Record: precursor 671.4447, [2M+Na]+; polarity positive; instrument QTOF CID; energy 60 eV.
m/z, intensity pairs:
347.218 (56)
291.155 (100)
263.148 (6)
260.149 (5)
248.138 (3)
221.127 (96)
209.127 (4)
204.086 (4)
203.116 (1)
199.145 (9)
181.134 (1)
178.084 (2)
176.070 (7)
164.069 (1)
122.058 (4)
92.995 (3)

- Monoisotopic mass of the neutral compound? 324.2274
- Formula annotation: C15H28N6O2
- Inferred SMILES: CN(C)C(=O)CC1(O)CCCN(Cc2nnnn2C(C)(C)C)C1
